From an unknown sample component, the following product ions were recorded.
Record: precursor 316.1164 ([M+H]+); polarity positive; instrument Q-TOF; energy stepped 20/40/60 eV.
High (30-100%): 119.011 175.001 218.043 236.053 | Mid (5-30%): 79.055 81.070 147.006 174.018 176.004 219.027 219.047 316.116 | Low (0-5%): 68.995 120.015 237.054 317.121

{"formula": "C15H16F3NO3", "smiles": "O=C(c1cc(F)c(F)c(O)c1F)N1CCOCC12CCCC2"}
